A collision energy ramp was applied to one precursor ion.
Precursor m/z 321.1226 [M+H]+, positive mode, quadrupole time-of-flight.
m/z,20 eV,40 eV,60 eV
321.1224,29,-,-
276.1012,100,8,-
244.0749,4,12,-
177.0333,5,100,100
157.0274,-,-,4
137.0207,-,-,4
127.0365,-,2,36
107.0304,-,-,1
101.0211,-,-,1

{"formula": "C14H16F4N2O2", "name": "(2S,4S)-1-{[4-fluoro-3-(trifluoromethyl)phenyl]methyl}-4-methoxypyrrolidine-2-carboxamide", "smiles": "c1(F)ccc(CN2CC(OC)CC2C(N)=O)cc1C(F)(F)F"}
